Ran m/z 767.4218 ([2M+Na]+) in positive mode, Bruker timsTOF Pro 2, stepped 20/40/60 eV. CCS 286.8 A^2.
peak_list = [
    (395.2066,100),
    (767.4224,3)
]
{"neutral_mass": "372.2161", "formula": "C20H28N4O3"}
